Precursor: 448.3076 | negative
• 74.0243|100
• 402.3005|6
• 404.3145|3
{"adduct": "[M-H]-", "candidate_formulas": "C27H47NS2 (-0.3 ppm), C23H44FNO6 (-0.9 ppm), C26H43NO5 (+1.7 ppm), C27H44FNOS (+4.7 ppm); 15 CHNOPSFCl formulas within 5 ppm", "formula": "C26H43NO5", "fragments": "402.3005 C25H40NO3-; 74.0243 C2H4NO2-", "np_class": "Terpenoids > Steroids > Cholane steroids", "smiles": "CC(CCC(=O)NCC(=O)O)C1CCC2C3CCC4CC(O)CCC4(C)C3CC(O)C12C", "name": "Glycodeoxycholic acid", "reported_from": "Streptomyces nigra, Caenorhabditis elegans", "instrument": "Orbitrap ID-X", "collision_energy": "60% (normalized)"}
